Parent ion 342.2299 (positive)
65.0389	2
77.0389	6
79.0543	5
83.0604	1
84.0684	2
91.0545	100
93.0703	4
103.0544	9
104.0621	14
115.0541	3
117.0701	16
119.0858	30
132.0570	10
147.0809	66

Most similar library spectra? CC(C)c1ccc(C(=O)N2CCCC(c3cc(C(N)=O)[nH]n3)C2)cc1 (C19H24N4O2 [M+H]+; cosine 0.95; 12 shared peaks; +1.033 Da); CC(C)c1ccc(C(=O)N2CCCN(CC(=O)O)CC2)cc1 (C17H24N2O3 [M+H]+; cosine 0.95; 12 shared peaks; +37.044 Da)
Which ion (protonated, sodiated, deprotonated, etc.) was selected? [M+H]+
Write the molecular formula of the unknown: C19H27N5O
Parent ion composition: C19H28N5O+
For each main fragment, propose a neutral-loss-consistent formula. 147.0809 C10H11O+; 119.0858 C9H11+; 91.0545 C7H7+
Structural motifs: amide, tertiary amine, benzene ring, piperazine
Please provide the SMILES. CCc1nc(CN2CCN(C(=O)c3ccc(C(C)C)cc3)CC2)n[nH]1
Instrument: Bruker timsTOF Pro 2
Which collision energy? 60 eV
CCS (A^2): 195.9
